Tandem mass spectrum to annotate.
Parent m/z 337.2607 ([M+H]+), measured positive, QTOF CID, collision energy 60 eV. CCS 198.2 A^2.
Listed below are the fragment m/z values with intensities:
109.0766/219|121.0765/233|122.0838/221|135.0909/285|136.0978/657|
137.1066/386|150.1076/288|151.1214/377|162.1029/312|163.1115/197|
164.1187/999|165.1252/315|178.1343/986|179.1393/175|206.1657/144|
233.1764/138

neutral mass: 336.2525
precursor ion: C18H33N4O2+
fragments: 178.1343 C10H16N3+, 164.1187 C9H14N3+, 162.1029 C9H12N3+, 137.1066 C8H13N2+, 135.0909 C8H11N2+
formula: C18H32N4O2
rdbe: 5
groups: alcohol, tertiary amine, piperazine, pyrimidine
smiles: Cc1cc(N2CCN(CC(O)COC(C)C)CC2)nc(C(C)C)n1
